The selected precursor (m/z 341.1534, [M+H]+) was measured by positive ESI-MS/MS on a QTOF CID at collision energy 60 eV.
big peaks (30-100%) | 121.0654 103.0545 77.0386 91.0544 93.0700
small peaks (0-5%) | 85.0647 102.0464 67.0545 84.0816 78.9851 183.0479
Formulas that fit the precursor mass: C16H21F5O2 (-0.1 ppm), C14H18F2N6O2 (+0.6 ppm), C16H24N2O4S (+1.3 ppm), C9H21F5N6S (-2.2 ppm), C13H28N2O4S2 (-8.6 ppm); 58 CHNOPSFCl formulas within 10 ppm
Molecular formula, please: C16H24N2O4S
Deduce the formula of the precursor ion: C16H25N2O4S+
Structure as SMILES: CC(c1ccc(S(C)(=O)=O)cc1)N(C)C(=O)NCC1CCCO1
